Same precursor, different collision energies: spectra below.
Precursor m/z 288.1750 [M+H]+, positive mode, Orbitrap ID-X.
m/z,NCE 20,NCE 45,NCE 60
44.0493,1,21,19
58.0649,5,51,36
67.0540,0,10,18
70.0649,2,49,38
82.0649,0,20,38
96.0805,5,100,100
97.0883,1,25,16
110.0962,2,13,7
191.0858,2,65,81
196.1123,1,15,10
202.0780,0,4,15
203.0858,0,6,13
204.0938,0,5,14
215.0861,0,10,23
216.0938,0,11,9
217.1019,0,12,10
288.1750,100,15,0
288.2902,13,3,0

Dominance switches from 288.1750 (C21H22N+) to 96.0805 (C6H10N+) across the collision energy range.
1. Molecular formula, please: C21H21N
2. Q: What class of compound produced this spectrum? Benzenoids > Dibenzocycloheptenes
3. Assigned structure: CN1CCC(=C2c3ccccc3C=Cc3ccccc32)CC1
4. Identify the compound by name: Cyproheptadine
